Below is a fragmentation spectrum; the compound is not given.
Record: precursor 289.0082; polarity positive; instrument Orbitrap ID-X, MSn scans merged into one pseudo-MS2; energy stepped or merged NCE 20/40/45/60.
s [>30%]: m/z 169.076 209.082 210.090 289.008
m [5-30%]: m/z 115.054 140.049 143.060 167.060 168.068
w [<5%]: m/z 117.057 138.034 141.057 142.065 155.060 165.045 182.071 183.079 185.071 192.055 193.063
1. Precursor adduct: [M+H]+
2. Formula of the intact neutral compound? C12H9BrN4
3. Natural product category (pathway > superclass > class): Alkaloids > Histidine alkaloids > Imidazole alkaloids
4. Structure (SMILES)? Nc1nccc(-c2c[nH]c3ccc(Br)cc23)n1
5. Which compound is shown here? 4-(5-bromo-1H-indol-3-yl)pyrimidin-2-amine
6. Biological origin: Aplidium meridianum
